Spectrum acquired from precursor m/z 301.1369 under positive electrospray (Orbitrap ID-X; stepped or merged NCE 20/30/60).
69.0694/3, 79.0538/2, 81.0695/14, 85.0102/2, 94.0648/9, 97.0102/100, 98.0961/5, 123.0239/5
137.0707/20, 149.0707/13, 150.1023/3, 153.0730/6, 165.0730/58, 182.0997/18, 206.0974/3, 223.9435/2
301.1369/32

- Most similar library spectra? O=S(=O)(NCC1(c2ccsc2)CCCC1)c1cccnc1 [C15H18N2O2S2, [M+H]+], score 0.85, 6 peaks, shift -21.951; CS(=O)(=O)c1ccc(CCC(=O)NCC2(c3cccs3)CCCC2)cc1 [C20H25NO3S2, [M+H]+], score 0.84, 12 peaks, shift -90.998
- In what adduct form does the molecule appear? [M+H]+
- Monoisotopic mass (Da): 300.1296
- So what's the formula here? C17H20N2OS
- Label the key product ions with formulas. 182.0997 C10H16NS+; 165.0730 C10H13S+; 153.0730 C9H13S+; 149.0707 C8H9N2O+; 137.0707 C7H9N2O+; 97.0102 C5H5S+; 94.0648 C6H8N+; 81.0695 C6H9+
- Canonical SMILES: O=C(NCC1(c2cccs2)CCCC1)Nc1ccccc1
